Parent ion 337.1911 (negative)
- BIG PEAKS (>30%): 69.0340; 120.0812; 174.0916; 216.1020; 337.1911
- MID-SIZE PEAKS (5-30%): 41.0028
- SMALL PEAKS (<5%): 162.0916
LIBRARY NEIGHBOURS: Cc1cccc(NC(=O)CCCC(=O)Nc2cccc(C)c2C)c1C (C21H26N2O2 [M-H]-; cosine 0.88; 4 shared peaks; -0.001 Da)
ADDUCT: [M-H]-
NEUTRAL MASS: 338.1994
FORMULA: C21H26N2O2
FRAGMENTS: 216.1020 C13H14NO2-, 174.0916 C11H12NO-, 120.0812 C8H10N-
RDBE: 10
SMILES: Cc1ccc(NC(=O)CCCC(=O)Nc2ccc(C)c(C)c2)cc1C
NAME: N,N'-bis(3,4-dimethylphenyl)pentanediamide
INSTRUMENT: Orbitrap ID-X
COLLISION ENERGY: stepped or merged NCE 20/30/60
